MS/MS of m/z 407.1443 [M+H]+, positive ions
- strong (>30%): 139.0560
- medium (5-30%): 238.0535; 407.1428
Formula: C20H23FN2O4S
Rdbe: 10
Smiles: c1(C(=O)N(C)Cc2ccc(OC)c(F)c2)cccc(S(=O)(=O)N2CCCC2)c1
Instrument: Bruker timsTOF Pro 2
Collision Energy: 20 eV
Ccs: 197.2
